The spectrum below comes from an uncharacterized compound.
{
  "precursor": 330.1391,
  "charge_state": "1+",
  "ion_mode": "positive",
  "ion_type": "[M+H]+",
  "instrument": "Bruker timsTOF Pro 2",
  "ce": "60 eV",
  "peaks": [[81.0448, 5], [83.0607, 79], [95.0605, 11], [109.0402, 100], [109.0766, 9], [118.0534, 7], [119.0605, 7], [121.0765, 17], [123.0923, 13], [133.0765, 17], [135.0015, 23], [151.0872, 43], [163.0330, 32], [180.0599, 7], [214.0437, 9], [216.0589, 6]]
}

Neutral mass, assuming [M+H]+: 330.1391 - 1.0073 = 329.1318 Da.
For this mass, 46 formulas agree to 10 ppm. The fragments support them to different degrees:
C16H19N5OS +2.4 ppm, 100%
C15H21ClFN3O2 +3.6 ppm, 100%
C14H21FN3O3P +4.2 ppm, 100%
Parsimony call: C16H19N5OS (+2.4 ppm, RDBE 10) beats C15H21ClFN3O2, which covers the fragments equally but needs more heteroatom kinds.
Formulas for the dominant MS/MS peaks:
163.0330 C8H7N2S+, loss of C8H13N3O
151.0872 C8H11N2O+, loss of C8H9N3S
135.0015 C6H3N2S+, loss of C10H17N3O
109.0402 C5H5N2O+, loss of C11H15N3S
83.0607 C4H7N2+, loss of C12H13N3OS
These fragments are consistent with 2-ethyl-N-[(2S,3S)-2-(1-methyl-1H-imidazol-2-yl)oxolan-3-yl]thieno[2,3-d]pyrimidin-4-amine, C16H19N5OS (CCc1nc(NC2CCOC2c2nccn2C)c2ccsc2n1).
